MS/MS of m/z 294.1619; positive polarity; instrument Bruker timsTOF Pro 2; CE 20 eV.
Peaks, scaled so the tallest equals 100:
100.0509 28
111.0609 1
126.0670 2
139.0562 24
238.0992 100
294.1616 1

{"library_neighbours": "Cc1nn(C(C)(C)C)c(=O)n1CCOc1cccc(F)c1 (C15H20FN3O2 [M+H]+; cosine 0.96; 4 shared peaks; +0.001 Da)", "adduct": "[M+H]+", "formula": "C15H20FN3O2", "smiles": "Cc1nn(C(C)(C)C)c(=O)n1CCOc1ccc(F)cc1"}
